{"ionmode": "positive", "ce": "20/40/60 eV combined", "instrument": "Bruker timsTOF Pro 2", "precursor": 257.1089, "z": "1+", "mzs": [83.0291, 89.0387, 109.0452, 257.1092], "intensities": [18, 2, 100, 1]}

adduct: [M+H]+
formula: C15H13FN2O
fragments: 109.0452 C7H6F+
diagnostic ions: 109.0452 = fluorobenzyl
smiles: Cc1cc(C)n(Cc2cccc(F)c2)c(=O)c1C#N
